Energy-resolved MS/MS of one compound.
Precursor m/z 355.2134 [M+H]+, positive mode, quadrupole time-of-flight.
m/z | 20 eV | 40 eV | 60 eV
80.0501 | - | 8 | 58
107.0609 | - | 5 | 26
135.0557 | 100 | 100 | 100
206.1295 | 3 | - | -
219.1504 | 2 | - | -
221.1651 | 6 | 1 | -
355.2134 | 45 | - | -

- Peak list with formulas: 135.0557 C7H7N2O+, 107.0609 C6H7N2+, 80.0501 C5H6N+
- Anyone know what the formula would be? C20H26N4O2
- Structure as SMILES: CNc1ccc(C(=O)N2CCN(c3ccccc3OC)CCC2C)cn1
- Identify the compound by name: 5-[4-(2-methoxyphenyl)-7-methyl-1,4-diazepane-1-carbonyl]-N-methylpyridin-2-amine
